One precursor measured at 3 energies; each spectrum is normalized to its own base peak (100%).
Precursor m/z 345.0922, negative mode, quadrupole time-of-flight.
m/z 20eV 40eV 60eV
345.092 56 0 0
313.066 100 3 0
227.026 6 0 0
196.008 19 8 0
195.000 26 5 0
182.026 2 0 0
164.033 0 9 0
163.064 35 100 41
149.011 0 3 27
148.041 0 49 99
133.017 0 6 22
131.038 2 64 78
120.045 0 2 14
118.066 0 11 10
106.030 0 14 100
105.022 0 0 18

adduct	[M-H]-
fragments	313.066 C16H13N2O3S-, 196.008 C8H6NO3S-, 163.064 C9H9NO2-, 148.041 C8H6NO2-, 131.038 C8H5NO-, 120.045 C7H6NO-, 118.066 C8H8N-
formula	C17H18N2O4S
smiles	COc1cc(S(=O)(=O)N2CCc3ccccc32)ccc1NC(C)=O
